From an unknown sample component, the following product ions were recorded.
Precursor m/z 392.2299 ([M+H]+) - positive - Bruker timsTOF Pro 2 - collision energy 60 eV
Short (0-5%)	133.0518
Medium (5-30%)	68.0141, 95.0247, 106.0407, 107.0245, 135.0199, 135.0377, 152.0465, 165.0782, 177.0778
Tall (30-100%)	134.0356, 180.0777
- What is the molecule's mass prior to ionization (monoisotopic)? 391.2220
- Give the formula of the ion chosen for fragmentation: C19H30N5O4+
- Exercise: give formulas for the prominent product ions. 180.0777 C8H10N3O2+; 134.0356 C6H4N3O+; 95.0247 C4H3N2O+
- What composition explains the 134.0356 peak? C6H4N3O+
- The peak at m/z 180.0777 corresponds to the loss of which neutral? C11H20N2O2
- Anyone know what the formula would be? C19H29N5O4
- DBE: 8
- Which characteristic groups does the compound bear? amide, aniline nitrogen, morpholine, pyrazole
- Top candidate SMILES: CCOC(Cn1ncc(C(=O)N2CCOCC2c2cccn2C)c1N)OCC
